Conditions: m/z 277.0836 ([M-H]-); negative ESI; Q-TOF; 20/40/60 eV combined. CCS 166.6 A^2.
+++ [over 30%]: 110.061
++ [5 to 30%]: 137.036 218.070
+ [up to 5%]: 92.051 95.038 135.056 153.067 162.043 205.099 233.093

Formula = C13H14N2O5
Smiles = CC(C)c1cc(C(=O)NCc2ccc(C(=O)O)o2)no1
